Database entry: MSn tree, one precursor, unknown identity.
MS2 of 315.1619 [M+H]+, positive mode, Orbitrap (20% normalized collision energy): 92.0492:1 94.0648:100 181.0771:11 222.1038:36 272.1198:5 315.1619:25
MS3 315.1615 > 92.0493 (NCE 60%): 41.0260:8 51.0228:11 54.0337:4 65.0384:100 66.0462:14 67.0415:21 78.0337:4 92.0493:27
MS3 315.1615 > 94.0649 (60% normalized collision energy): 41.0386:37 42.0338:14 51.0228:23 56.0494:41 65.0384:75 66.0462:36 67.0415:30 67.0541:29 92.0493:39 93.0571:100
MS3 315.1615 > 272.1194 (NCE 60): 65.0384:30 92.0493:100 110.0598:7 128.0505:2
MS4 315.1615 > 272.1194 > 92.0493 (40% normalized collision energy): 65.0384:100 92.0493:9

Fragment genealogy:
C17H20FN4O+ -(C11H14FN3O)-> C6H6N+
C17H20FN4O+ -(C11H12FN3O)-> C6H8N+
C17H20FN4O+ -(C2H5N)-> C15H15FN3O+ -(C9H9FN2O)-> C6H6N+
- MolecularFormula: C17H19FN4O
- Give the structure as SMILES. Cc1nc(C(=O)N2CCN(Cc3cccnc3)CC2)ccc1F
